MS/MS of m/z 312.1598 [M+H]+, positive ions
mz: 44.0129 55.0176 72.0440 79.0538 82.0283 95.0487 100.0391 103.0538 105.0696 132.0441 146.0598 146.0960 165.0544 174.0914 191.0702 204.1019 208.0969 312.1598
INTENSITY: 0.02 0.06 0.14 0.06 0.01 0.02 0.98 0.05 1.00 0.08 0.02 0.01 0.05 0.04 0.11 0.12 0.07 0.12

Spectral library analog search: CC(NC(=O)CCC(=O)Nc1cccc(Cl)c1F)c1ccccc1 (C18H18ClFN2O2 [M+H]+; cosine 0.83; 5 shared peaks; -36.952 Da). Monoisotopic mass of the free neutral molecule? 311.1521. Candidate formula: C19H21NO3. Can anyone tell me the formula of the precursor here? C19H22NO3+. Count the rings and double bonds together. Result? 10. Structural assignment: Cc1ccc(OC(=O)CCC(=O)NC(C)c2ccccc2)cc1. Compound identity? 4-methylphenyl 4-oxo-4-[(1-phenylethyl)amino]butanoate. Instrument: Orbitrap ID-X. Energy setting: NCE 15/20/30/60 merged.
